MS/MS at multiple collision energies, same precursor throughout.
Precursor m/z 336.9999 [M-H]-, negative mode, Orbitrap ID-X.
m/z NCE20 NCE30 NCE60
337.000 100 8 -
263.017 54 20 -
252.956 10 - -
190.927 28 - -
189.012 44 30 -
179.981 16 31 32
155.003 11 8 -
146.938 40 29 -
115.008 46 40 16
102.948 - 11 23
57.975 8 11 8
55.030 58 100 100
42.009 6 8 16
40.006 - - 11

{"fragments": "252.956 C9H5N2OS3-; 155.003 C4H3N4OS-; 115.008 C2H3N4S-; 57.975 CNS-", "formula": "C11H10N6OS3", "smiles": "Cn1nnnc1SCC(=O)Nc1nc(-c2cccs2)cs1"}
